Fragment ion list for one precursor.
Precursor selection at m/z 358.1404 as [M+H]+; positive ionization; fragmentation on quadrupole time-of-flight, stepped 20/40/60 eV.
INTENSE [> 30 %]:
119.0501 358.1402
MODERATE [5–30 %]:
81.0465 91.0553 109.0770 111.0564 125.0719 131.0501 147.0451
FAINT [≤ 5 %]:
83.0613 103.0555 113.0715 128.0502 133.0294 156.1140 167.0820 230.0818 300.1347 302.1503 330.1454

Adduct [M+H]+ -> M = 358.1404 - 1.0073 = 357.1331 Da
For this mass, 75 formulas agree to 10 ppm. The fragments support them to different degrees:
C18H19N3O5 +1.8 ppm, 100%
C16H21F2N3O2S +2.4 ppm, 100%
C13H20ClN7O3 +4.2 ppm, 100%
C12H20N7O4P +4.7 ppm, 100%
Fragment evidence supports C18H19N3O5 and C13H20ClN7O3 equally; accepted formula C18H19N3O5 at +1.8 ppm with RDBE 11.
Main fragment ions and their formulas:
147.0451 C9H7O2+, loss of C9H13N3O3
133.0294 C8H5O2+, loss of C10H15N3O3
131.0501 C9H7O+, loss of C9H13N3O4
125.0719 C6H9N2O+, loss of C12H11NO4
119.0501 C8H7O+, loss of C10H13N3O4
111.0564 C5H7N2O+, loss of C13H13NO4
109.0770 C6H9N2+, loss of C12H11NO5
91.0553 C7H7+, loss of C11H13N3O5; benzyl/tropylium
81.0465 C4H5N2+, loss of C14H15NO5
Annotated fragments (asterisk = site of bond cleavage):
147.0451 *C1Cc2ccccc2C(=O)O1
133.0294 *Cc1ccccc1C(=O)O*
119.0501 *Cc1ccccc1C(*)=O
111.0564 *Cc1nc(CC)no1
Taken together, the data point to 3-{3-[(3-ethyl-1,2,4-oxadiazol-5-yl)methoxy]azetidine-1-carbonyl}-3,4-dihydro-1H-2-benzopyran-1-one (C18H19N3O5; CCc1noc(COC2CN(C(=O)C3Cc4ccccc4C(=O)O3)C2)n1).
